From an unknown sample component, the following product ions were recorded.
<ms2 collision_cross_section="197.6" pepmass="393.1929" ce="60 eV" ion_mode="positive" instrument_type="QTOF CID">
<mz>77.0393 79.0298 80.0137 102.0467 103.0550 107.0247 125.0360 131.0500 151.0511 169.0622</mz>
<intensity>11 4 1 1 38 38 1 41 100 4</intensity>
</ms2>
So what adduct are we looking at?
[M+H]+
Formula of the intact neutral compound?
C22H24N4O3
Translate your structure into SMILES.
C=Cc1ccc(C(=O)N2CC3CCC2CN3C(=O)c2cn3c(n2)COCC3)cc1
